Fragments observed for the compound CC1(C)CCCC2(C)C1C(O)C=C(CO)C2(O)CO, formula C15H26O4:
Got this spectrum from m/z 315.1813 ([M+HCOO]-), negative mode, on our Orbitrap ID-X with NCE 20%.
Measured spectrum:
(44.998 | 999); (269.175 | 426); (315.180 | 92)
